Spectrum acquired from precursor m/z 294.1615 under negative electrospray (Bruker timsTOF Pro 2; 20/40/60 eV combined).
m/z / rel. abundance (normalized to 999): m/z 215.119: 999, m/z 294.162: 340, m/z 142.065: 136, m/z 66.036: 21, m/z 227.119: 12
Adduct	[M-H]-
Candidate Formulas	C10H23ClFN7 (+0.1 ppm), C18H21N3O (+1.1 ppm), C16H26NO2P (-4.5 ppm), C14H27ClFNO2 (-9.0 ppm); 15 CHNOPSFCl formulas within 10 ppm
Formula	C18H21N3O
Smiles	c1ccc2c(CC3COCCN3Cc3cc[nH]c3)c[nH]c2c1
